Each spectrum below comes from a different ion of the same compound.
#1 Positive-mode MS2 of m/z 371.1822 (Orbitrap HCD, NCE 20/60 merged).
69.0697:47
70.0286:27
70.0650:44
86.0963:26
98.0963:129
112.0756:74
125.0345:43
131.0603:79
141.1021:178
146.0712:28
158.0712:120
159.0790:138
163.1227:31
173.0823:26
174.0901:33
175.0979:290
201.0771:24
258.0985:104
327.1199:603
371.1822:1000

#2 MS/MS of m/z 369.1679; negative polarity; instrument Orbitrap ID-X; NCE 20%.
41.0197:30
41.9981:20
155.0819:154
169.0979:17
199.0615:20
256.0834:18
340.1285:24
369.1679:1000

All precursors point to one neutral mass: 370.1749 from 371.1822 as [M+H]+, 370.1752 from 369.1679 as [M-H]-.
Molecular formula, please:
C18H22N6O3
Formula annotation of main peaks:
from the [M+H]+ precursor, 327.1199 C15H15N6O3+, 175.0979 C9H11N4+, 159.0790 C9H9N3+, 141.1021 C7H13N2O+, 98.0963 C6H12N+
Identity:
2-(4,4-diethyl-2,5-dioxoimidazolidin-1-yl)-N-{[2-(1H-imidazol-1-yl)pyridin-4-yl]methyl}acetamide
Proposed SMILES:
n1(-c2cc(CNC(=O)CN3C(=O)NC(CC)(CC)C3=O)ccn2)ccnc1
